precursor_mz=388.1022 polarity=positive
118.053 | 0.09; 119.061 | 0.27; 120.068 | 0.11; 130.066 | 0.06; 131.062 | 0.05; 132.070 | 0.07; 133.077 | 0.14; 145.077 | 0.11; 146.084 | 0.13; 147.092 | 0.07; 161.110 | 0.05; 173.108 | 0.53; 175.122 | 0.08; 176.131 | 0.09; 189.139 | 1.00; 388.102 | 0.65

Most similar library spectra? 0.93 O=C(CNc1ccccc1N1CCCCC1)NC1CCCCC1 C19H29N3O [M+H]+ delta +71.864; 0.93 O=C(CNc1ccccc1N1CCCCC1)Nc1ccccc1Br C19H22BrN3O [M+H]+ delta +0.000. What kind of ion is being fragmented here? [M+H]+. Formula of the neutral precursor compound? C19H22BrN3O. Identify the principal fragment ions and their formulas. 189.139 C12H17N2+, 176.131 C11H16N2+, 173.108 C11H13N2+, 146.084 C9H10N2+, 145.077 C9H9N2+, 133.077 C8H9N2+, 120.068 C7H8N2+, 119.061 C7H7N2+. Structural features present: amide; aniline nitrogen; benzene ring; piperidine; aryl bromide. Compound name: N-(4-bromophenyl)-2-{[2-(piperidin-1-yl)phenyl]amino}acetamide. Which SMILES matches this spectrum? c1cc(NC(=O)CNc2ccccc2N2CCCCC2)ccc1Br. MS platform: Bruker timsTOF Pro 2. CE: stepped 20/40/60 eV. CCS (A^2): 187.0.
